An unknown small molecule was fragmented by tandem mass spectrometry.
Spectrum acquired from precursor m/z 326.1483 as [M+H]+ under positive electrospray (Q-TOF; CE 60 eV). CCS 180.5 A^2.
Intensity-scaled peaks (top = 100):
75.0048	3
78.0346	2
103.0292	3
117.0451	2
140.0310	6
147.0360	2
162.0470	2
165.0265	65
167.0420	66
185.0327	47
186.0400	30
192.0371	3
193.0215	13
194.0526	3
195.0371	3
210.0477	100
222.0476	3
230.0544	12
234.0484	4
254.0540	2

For [M+H]+ the neutral molecule weighs 326.1483 - 1.0073 = 325.1410.
There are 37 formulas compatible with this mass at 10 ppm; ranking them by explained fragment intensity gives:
C16H18F3N3O +2.5 ppm, 99%
C11H24FN5OS2 +1.2 ppm, 97%
C11H16FN9O2 -0.2 ppm, 91%
In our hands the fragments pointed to C16H18F3N3O: +2.5 ppm, RDBE 8.
Proposed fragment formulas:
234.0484 C11H6F2N3O+, loss of C5H13F
230.0544 C9H7F3N3O+, loss of C7H12
210.0477 C9H6F2N3O+, loss of C7H13F
193.0215 C9H3F2N2O+, loss of C7H16FN
186.0400 C8H5F3N2+, loss of C8H14NO
185.0327 C8H4F3N2+, loss of C8H15NO
167.0420 C8H5F2N2+, loss of C8H14FNO
Product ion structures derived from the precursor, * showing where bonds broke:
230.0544 *NC(=O)c1ccc2nc(C(F)(F)F)cn2c1
186.0400 *c1ccc2nc(C(F)(F)F)cn2c1
185.0327 *c1ccc2nc(C(F)(F)F)cn2c1
What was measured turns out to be CC(C)C1(CNC(=O)c2ccc3nc(C(F)(F)F)cn3c2)CC1, i.e. C16H18F3N3O.
